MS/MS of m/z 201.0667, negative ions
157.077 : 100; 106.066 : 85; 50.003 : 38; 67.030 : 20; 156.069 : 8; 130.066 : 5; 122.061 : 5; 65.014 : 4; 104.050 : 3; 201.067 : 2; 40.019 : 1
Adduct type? [M-H]-. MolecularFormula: C11H10N2O2. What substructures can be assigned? carboxylic acid, benzene ring, imidazole. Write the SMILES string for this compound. Cc1ccc(-n2ccnc2)c(C(=O)O)c1. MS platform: Orbitrap ID-X, MSn scans merged into one pseudo-MS2. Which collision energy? merged NCE 15/20/40/60.
